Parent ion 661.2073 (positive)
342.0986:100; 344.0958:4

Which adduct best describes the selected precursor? [2M+Na]+
Neutral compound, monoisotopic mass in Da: 319.1088
What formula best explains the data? C16H18ClN3O2
MS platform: Bruker timsTOF Pro 2
Collision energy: 40 eV
CCS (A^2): 262.9
